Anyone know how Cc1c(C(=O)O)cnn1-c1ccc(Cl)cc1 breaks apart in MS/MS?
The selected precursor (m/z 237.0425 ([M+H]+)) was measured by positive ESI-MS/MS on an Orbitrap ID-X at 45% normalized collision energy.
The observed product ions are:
BEGIN PEAKS
    117.0573 / 0.307
    130.0651 / 0.308
    131.0729 / 0.825
    152.0261 / 1.000
    153.0213 / 0.207
    158.0838 / 0.318
    193.0526 / 0.623
    237.0424 / 0.333
END PEAKS
